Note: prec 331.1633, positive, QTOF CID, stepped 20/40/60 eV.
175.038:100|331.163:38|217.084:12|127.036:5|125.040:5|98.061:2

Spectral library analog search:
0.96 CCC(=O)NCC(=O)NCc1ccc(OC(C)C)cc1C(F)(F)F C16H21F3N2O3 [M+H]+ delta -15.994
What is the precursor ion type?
[M+H]+
What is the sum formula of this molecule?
C16H21F3N2O2
Structural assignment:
CC(C)Oc1ccc(CNC(=O)C2CCNC2)c(C(F)(F)F)c1
